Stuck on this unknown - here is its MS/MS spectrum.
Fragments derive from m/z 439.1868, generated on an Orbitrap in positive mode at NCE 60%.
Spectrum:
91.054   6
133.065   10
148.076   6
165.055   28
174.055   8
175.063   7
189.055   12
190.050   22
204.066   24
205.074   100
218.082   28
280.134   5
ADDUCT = [M+H]+
FORMULA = C24H26N2O6
SMILES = COc1cc(CC(=CNC(C)=O)N(CC(=O)Cc2ccccc2)C(C)=O)cc2c1OCO2
NAME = Brasiliamide A
